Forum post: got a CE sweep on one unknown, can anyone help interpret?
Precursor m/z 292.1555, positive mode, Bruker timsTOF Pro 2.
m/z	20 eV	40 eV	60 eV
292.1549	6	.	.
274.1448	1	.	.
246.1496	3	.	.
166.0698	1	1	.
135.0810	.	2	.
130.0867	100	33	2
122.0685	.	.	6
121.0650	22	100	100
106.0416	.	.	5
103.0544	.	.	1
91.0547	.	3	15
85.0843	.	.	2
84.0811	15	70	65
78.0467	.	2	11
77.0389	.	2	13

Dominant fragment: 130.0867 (C6H12NO2+) at low energy, 121.0650 (C8H9O+) at high energy.
1. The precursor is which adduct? [M+H]+
2. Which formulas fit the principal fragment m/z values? 130.0867 C6H12NO2+; 121.0650 C8H9O+; 91.0547 C7H7+; 84.0811 C5H10N+; 78.0467 C6H6+; 77.0389 C6H5+
3. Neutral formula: C16H21NO4
4. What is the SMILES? COc1ccc(CCC(=O)N2CCCCC2C(=O)O)cc1
